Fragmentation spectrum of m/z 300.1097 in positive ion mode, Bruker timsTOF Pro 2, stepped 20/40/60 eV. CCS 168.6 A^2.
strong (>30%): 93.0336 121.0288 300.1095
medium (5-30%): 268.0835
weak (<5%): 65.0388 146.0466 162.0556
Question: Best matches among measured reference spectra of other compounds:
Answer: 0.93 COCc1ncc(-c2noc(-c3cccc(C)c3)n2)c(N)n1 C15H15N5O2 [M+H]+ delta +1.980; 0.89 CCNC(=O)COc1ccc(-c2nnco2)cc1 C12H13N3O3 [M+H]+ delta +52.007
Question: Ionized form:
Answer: [M+H]+
Question: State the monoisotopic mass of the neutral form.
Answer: 299.1018
Question: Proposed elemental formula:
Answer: C14H13N5O3
Question: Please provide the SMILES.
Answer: COCc1ncc(-c2noc(-c3cccc(O)c3)n2)c(N)n1
